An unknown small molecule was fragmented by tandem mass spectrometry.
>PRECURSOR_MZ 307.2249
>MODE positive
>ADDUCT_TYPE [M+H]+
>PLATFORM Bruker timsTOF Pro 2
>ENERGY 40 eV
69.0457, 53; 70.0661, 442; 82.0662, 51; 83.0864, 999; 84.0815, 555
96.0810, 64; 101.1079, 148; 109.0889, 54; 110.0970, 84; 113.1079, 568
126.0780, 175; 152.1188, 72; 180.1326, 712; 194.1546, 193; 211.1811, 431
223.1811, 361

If [M+H]+ is correct, the neutral compound is 307.2249 - 1.0073 = 306.2176 Da.
Candidate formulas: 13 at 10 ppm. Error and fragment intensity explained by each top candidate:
C12H27FN6O2 -1.1 ppm, 75%
C15H26N6O +2.7 ppm, 84%
C13H31N4O2P -2.7 ppm, 67%
C12H30N6OS -8.4 ppm, 67%
Final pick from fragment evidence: C15H26N6O, at +2.7 ppm, RDBE 6.
Main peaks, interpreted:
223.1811 C13H23N2O+, loss of C2H4N4
211.1811 C12H23N2O+, loss of C3H4N4
194.1546 C12H20NO+, loss of C3H7N5
126.0780 C4H8N5+, loss of C11H19NO
113.1079 C6H13N2+, loss of C9H14N4O
101.1079 C5H13N2+, loss of C10H14N4O
84.0815 C5H10N+, loss of C10H17N5O; tetrahydropyridinium (piperidine type)
83.0864 C6H11+, loss of C9H16N6O
70.0661 C4H8N+, loss of C11H19N5O
These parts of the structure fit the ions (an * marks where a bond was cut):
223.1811 *CN1CCC(NC(=O)C2CCCCC2)CC1
211.1811 *N1CCC(NC(=O)C2CCCCC2)CC1
194.1546 *CCC(CC*)NC(=O)C1CCCCC1
113.1079 *CN1CCC(N*)CC1
Answer: C15H26N6O, Cn1nnc(CN2CCC(NC(=O)C3CCCCC3)CC2)n1
